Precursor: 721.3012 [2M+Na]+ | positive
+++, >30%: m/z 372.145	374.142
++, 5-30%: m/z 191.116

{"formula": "C18H24ClN3O2", "precursor_ion": "C36H48Cl2N6NaO4+", "fragments": "191.116 C9H16N2NaO+", "groups": "amide; urea; benzene ring; aryl chloride", "smiles": "O=C(NCCc1ccccc1Cl)N1CCCN(C(=O)C2CC2)CC1", "instrument": "Bruker timsTOF Pro 2", "collision_energy": "60 eV", "ccs": "259.6"}
